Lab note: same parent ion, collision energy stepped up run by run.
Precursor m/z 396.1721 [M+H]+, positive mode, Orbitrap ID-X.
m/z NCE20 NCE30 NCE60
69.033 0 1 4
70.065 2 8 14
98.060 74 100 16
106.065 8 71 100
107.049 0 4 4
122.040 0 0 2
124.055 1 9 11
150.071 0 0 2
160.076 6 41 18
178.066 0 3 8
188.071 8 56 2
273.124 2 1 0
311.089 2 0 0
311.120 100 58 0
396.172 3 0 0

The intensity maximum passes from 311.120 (C18H16FN2O2+) at low energy to 106.065 (C7H8N+) at high energy.
Main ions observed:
311.120 C18H16FN2O2+, 188.071 C11H10NO2+, 160.076 C10H10NO+, 124.055 C7H7FN+, 106.065 C7H8N+, 98.060 C5H8NO+, 70.065 C4H8N+
Identify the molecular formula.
C22H22FN3O3
Propose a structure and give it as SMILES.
O=C(Nc1ccc(CN2CCCC2=O)cc1)C1CC(=O)N(c2ccccc2F)C1
